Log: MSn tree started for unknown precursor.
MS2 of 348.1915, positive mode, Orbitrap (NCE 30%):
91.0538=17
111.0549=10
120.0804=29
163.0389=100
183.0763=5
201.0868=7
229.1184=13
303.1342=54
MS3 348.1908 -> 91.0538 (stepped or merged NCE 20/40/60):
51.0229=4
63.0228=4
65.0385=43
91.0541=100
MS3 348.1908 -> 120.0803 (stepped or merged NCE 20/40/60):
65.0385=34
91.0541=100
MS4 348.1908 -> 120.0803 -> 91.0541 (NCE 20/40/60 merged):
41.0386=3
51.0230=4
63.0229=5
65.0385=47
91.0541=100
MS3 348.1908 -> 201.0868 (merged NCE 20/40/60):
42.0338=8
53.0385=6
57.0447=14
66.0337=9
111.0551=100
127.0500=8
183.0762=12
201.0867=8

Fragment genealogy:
C18H26N3O4+ -(C11H19N3O4)-> C7H7+
C18H26N3O4+ -(C10H16N2O4)-> C8H10N+ -(CH3N)-> C7H7+
adduct: [M+H]+
formula: C18H25N3O4
smiles: CN(C)C(=O)N1CCC(CNC(=O)c2cccc3c2OCCO3)CC1
